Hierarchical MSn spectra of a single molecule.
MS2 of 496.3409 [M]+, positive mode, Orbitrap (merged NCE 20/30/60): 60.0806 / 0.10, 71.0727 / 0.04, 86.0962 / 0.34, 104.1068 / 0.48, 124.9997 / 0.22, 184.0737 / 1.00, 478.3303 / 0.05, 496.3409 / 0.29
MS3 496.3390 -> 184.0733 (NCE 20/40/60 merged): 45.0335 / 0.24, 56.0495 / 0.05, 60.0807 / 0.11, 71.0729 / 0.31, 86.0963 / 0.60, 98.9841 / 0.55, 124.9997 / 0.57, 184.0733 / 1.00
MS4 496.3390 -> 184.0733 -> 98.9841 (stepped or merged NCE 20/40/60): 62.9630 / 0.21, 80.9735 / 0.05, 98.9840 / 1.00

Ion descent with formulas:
C24H51NO7P+ -(C19H36O3)-> C5H15NO4P+ -(C5H11N)-> H4O4P+
1. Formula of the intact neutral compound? C24H51NO7P+
2. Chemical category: Glycerophospholipids / Glycerophosphocholines
3. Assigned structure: C(CCCCC)CCCCCCCCCC(=O)OCC(O)COP(=O)(O)OCC[N+](C)(C)C
